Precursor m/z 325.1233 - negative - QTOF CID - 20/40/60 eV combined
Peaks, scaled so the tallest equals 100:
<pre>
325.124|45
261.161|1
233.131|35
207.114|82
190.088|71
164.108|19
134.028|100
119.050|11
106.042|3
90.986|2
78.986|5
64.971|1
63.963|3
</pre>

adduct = [M-H]-
formula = C15H22N2O4S
smiles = CC(CCc1ccc(O)cc1)NC(=O)N1CCS(=O)(=O)CC1
